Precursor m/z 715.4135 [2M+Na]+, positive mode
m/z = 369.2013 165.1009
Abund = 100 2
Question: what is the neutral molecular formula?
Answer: C17H26N6O2
Question: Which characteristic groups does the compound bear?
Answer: amide, urea, piperidine, pyrimidine
Question: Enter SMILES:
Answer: CC(=O)NC1CCCN(C(=O)NC2CCN(c3ncccn3)CC2)C1
Question: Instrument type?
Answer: Bruker timsTOF Pro 2
Question: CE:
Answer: stepped 20/40/60 eV
Question: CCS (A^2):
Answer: 267.9
